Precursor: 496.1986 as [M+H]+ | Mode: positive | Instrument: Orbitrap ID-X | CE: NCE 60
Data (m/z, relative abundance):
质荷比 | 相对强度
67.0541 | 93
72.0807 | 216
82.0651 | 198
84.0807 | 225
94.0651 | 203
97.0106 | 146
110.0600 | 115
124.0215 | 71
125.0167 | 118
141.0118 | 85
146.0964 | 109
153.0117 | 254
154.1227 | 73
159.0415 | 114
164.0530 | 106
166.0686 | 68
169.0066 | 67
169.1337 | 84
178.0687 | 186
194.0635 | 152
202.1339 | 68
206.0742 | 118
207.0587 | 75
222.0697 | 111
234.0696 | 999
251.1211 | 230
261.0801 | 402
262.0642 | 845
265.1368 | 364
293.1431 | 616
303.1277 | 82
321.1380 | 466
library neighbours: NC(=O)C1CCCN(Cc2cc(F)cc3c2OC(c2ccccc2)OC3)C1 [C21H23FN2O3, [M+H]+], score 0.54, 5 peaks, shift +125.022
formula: C23H28F3N5O2S
diagnostic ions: 84.0807 = tetrahydropyridinium (piperidine type)
smiles: CCCNC(=O)C1CCCN(c2ccc(SCC(=O)NCc3ccc(C(F)(F)F)cc3)nn2)C1
